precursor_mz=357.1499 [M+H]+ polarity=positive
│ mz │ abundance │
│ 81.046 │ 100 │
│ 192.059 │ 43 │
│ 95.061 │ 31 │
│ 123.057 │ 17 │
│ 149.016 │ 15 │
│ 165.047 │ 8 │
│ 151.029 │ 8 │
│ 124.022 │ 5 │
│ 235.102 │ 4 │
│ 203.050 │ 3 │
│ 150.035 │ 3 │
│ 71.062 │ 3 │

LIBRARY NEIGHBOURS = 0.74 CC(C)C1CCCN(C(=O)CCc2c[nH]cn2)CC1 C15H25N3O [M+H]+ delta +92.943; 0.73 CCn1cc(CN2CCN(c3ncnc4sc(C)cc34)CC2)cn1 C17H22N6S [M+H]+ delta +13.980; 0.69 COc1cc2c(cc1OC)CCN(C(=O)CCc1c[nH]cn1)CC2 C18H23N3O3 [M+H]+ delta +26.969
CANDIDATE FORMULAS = C17H20N6OS (+1.9 ppm), C19H26F2S2 (-5.0 ppm), C15H23F3O6 (-5.8 ppm), C14H24N6OS2 (-7.5 ppm); 77 CHNOPSFCl formulas within 10 ppm
FORMULA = C17H20N6OS
FRAGMENTS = 235.102 C11H15N4S+, 192.059 C9H10N3S+, 149.016 C7H5N2S+, 123.057 C6H7N2O+, 95.061 C5H7N2+, 81.046 C4H5N2+
NAME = 3-(1H-imidazol-4-yl)-1-(4-{6-methylthieno[2,3-d]pyrimidin-4-yl}piperazin-1-yl)propan-1-one
SMILES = Cc1cc2c(N3CCN(C(=O)CCc4c[nH]cn4)CC3)ncnc2s1
INSTRUMENT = Bruker timsTOF Pro 2
COLLISION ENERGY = 60 eV
CCS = 174.8
